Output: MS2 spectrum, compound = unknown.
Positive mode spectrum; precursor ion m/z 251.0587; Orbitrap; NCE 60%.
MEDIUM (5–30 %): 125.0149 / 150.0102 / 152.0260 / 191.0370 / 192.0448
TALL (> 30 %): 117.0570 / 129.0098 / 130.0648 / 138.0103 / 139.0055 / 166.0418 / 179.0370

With [M+H]+ as the ion type, we get M = 251.0587 - 1.0073 = 250.0514.
Accurate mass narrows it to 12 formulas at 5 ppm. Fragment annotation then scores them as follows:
C7H8F2N4O4 +0.2 ppm, 100%
C12H11ClN2O2 +2.1 ppm, 100%
C11H11N2O3P +2.8 ppm, 100%
C10H7FN4O3 +4.8 ppm, 100%
The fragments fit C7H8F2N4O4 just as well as C12H11ClN2O2, but the true formula is C12H11ClN2O2 (+2.1 ppm, RDBE 8).
Observed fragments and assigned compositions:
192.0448 C10H9ClN2+, loss of C2H3O2
191.0370 C10H8ClN2+, loss of C2H4O2
179.0370 C9H8ClN2+, loss of C3H4O2
125.0149 C7H6Cl+, loss of C5H6N2O2; chlorobenzyl
Correct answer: CCc1c(C(=O)O)cnn1-c1ccc(Cl)cc1 with formula C12H11ClN2O2
